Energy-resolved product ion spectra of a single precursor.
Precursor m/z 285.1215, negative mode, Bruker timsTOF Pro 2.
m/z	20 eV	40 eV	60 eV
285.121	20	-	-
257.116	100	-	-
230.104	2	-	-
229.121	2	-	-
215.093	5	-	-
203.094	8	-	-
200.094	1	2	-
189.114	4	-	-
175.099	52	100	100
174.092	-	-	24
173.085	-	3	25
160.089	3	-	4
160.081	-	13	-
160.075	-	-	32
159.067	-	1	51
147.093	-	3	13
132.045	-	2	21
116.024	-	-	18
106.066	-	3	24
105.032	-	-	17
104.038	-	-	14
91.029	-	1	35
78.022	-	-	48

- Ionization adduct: [M-H]-
- What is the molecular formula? C12H14N8O
- Proposed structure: CC(C)c1nnc2ccc(NC(=O)Cn3cnnn3)cn12
